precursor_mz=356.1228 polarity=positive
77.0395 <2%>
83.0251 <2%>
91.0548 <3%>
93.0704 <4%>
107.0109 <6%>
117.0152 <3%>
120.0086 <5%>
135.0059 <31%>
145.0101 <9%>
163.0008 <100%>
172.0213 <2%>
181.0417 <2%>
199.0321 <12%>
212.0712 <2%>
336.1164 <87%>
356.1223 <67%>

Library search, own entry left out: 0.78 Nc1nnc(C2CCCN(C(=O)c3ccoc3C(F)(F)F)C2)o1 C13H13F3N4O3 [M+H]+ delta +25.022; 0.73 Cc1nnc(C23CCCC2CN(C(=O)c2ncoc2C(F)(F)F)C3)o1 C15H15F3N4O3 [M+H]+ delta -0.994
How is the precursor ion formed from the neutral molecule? [M+H]+
Monoisotopic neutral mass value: 355.1144
Formula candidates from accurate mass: C16H16F3N3O3 (+3.2 ppm), C13H21Cl2F2N5 (+3.7 ppm), C19H13N7O (-7.4 ppm); 85 CHNOPSFCl formulas within 10 ppm
Best-fit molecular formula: C16H16F3N3O3
Please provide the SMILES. Cc1noc(C23CCCC2CN(C(=O)c2ccoc2C(F)(F)F)C3)n1
MS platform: Bruker timsTOF Pro 2
Collision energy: 20/40/60 eV combined
Collision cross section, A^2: 167.9
